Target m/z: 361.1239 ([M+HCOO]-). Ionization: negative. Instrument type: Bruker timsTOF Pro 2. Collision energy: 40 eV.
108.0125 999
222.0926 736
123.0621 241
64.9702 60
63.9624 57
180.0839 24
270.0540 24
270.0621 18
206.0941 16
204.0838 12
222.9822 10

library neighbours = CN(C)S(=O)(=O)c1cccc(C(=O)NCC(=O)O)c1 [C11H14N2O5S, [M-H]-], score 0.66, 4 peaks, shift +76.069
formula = C14H21FN2O3S
fragments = 123.0621 C8H8F-; 108.0125 C2H6NO2S-; 64.9702 HO2S-
smiles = Cc1cc(CCNC(=O)CCS(=O)(=O)N(C)C)ccc1F
